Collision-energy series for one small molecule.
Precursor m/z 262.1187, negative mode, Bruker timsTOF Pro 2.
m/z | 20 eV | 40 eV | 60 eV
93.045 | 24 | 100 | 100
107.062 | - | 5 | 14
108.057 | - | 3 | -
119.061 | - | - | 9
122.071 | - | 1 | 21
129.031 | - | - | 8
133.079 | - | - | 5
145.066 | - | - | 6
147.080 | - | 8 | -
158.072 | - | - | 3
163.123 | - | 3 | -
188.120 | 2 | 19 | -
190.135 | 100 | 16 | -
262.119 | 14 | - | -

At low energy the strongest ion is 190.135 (C11H16N3-), but at high energy 93.045 (C5H5N2-) outgrows it.
{"adduct": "[M-H]-", "fragments": "190.135 C11H16N3-, 188.120 C11H14N3-, 122.071 C6H8N3-, 93.045 C5H5N2-", "formula": "C13H17N3O3", "smiles": "Cc1nccc(C(=O)N2CCCCCC2C(=O)O)n1"}
